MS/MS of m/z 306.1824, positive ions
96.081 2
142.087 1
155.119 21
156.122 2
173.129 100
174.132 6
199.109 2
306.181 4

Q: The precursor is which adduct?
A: [M+H]+
Q: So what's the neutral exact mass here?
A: 305.1739
Q: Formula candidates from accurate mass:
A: C14H28NO4P (-1.5 ppm), C15H28ClNO3 (-2.1 ppm), C16H23N3O3 (+3.9 ppm), C14H25F2N3S (+4.6 ppm), C11H24ClN7O (+6.7 ppm); 17 CHNOPSFCl formulas within 10 ppm
Q: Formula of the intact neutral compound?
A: C16H23N3O3
Q: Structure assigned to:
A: 2-[1-(3-cyclopropyl-1H-pyrrole-2-carbonyl)-3-hydroxypiperidin-3-yl]-N-methylacetamide
Q: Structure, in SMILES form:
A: C(C(=O)NC)C1(O)CCCN(C(=O)c2[nH]ccc2C2CC2)C1
Q: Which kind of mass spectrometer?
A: Bruker timsTOF Pro 2
Q: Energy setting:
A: 20 eV
